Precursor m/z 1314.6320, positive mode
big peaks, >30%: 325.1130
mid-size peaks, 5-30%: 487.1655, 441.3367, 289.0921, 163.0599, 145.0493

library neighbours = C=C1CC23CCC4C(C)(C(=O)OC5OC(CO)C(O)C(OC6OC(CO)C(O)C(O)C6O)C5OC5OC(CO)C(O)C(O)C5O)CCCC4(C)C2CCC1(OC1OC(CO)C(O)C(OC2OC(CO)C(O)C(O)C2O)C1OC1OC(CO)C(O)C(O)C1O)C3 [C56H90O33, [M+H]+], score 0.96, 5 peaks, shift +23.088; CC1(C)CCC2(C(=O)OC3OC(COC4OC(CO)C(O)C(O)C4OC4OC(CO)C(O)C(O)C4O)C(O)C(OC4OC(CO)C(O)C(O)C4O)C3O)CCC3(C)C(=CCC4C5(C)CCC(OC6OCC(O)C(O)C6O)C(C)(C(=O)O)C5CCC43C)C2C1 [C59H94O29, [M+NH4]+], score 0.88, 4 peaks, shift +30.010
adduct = [M+NH4]+
neutral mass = 1296.5986
formula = C60H96O30
np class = Terpenoids > Triterpenoids
smiles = CC1(C)CCC2(C(=O)OC3OC(COC4OC(CO)C(O)C(O)C4OC4OC(CO)C(O)C(O)C4O)C(O)C(OC4OC(CO)C(O)C(O)C4O)C3O)CCC3(C)C(=CCC4C5(C)CCC(O)C(C)(C(=O)OC6OC(CO)C(O)C(O)C6O)C5CCC43C)C2C1
main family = Caryophyllaceae
instrument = Orbitrap ID-X
collision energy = NCE 15
